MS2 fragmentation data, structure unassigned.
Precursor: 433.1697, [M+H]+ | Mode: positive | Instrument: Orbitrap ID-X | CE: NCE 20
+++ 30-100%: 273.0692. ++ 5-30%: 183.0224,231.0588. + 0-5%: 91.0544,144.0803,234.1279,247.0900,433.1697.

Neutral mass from [M+H]+: 433.1697 - 1.0073 = 432.1624 Da.
Of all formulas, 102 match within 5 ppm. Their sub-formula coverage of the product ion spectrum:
C15H26FN8O2PS +0.7 ppm, 100%
C11H23F3N10O3S -0.7 ppm, 100%
C24H24N4O2S +1.0 ppm, 100%
C21H25FN4O3S -1.7 ppm, 100%
C23H26ClFN2O3 +1.9 ppm, 100%
Fragment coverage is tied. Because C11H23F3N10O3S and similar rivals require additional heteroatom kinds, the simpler C24H24N4O2S is chosen (+1.0 ppm; RDBE 15).
Peak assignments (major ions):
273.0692 C14H13N2O2S+, loss of C10H12N2
247.0900 C13H15N2OS+, loss of C11H10N2O
231.0588 C12H11N2OS+, loss of C12H14N2O
183.0224 C7H7N2O2S+, loss of C17H18N2
Cleavage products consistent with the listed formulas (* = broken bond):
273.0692 *C(=O)c1sc(N(Cc2ccccc2)C(C)=O)nc1C
247.0900 *c1sc(N(Cc2ccccc2)C(C)=O)nc1C
183.0224 *C(=O)c1sc(N(*)C(C)=O)nc1C
Top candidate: 2-[acetyl(benzyl)amino]-N-[2-(1H-indol-3-yl)ethyl]-4-methyl-1,3-thiazole-5-carboxamide, C24H24N4O2S, SMILES CC(=O)N(Cc1ccccc1)c1nc(C)c(C(=O)NCCc2c[nH]c3ccccc23)s1
